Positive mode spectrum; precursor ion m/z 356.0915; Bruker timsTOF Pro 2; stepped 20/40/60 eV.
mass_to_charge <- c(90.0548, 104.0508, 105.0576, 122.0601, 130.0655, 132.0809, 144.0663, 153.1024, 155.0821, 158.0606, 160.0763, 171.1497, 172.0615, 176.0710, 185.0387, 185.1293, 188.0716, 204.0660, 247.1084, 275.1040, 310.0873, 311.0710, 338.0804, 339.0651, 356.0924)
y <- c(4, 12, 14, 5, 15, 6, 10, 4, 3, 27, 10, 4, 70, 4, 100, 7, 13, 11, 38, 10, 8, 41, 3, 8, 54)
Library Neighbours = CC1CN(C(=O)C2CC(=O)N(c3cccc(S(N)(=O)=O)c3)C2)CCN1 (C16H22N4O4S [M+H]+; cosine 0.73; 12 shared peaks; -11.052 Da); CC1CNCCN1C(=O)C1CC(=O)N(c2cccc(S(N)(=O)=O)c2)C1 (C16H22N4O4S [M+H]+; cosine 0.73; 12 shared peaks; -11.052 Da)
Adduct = [M+H]+
Neutral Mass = 355.0838
Candidate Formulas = C14H14F5NO4 (-0.2 ppm), C9H16Cl2FN9O (+0.9 ppm), C14H17N3O6S (+1.2 ppm); 114 CHNOPSFCl formulas within 10 ppm
Formula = C14H17N3O6S
Precursor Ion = C14H18N3O6S+
Fragments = 311.0710 C13H15N2O5S+, 247.1084 C13H15N2O3+, 188.0716 C11H10NO2+, 185.0387 C7H9N2O2S+, 172.0615 C7H10NO4+, 158.0606 C10H8NO+, 130.0655 C9H8N+, 105.0576 C7H7N+
Smiles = C1C(=O)N(c2cccc(S(N)(=O)=O)c2)CC1C(=O)N(C)CC(=O)O
